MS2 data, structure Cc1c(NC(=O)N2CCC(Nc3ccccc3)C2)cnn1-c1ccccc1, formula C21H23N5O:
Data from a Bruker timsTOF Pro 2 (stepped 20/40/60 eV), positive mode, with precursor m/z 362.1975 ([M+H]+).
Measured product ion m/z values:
[200.0824,100]
[362.1978,26]
[174.1030,20]
[157.0754,17]
[163.1234,14]
[130.0655,13]
[118.0655,12]
CCS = 194.1
